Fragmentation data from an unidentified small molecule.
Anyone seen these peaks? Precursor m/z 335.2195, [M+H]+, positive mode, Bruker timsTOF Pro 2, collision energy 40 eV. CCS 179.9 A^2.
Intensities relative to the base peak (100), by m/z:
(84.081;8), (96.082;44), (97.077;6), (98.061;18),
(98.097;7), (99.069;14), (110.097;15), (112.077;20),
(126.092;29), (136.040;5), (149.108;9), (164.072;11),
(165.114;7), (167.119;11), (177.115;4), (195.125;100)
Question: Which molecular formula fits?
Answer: C16H26N6O2
Question: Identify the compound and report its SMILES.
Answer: c1cnnn1CC1(O)CCCN(Cc2nc(CCC(C)C)no2)C1
Question: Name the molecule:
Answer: 1-{[3-(3-methylbutyl)-1,2,4-oxadiazol-5-yl]methyl}-3-[(1H-1,2,3-triazol-1-yl)methyl]piperidin-3-ol
